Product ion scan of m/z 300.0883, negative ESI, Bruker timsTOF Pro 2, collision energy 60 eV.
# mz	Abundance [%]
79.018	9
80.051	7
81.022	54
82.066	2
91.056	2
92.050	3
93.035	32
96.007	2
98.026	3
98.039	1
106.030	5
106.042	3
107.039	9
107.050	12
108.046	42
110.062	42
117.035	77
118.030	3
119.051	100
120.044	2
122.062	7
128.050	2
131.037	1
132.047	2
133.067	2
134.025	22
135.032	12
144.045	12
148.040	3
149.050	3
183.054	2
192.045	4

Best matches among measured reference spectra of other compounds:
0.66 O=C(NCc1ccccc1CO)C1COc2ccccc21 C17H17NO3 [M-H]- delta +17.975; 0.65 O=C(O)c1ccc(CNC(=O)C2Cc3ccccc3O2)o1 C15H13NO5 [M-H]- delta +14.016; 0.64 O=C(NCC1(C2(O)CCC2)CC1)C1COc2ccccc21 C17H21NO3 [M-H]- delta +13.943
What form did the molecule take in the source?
[M-H]-
Formula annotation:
C16H15NO5
Assign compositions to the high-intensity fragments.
144.045 C9H6NO-; 134.025 C7H4NO2-; 119.051 C8H7O-; 117.035 C8H5O-; 110.062 C6H8NO-; 108.046 C6H6NO-; 93.035 C6H5O-; 81.022 C4H3NO-
Propose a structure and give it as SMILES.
c1ccc2c(c1)OC(C(=O)NCc1cc(C(=O)O)c(C)o1)C2
